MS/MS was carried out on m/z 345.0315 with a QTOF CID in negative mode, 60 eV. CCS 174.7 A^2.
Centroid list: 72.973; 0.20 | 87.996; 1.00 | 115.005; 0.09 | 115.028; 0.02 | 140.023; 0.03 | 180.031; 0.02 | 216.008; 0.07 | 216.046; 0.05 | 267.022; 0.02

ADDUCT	[M-H]-
NEUTRAL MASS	346.0388
PRECURSOR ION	C16H11Cl2N4O-
FRAGMENTS	115.005 C4H4ClN2-
FORMULA	C16H12Cl2N4O
RDBE	12
GROUPS	benzene ring; pyrazole; pyrimidine; aryl chloride
SMILES	c1cc2c(=O)n3c(nc2cc1Cl)C(=Cc1c(Cl)cnn1C)CC3
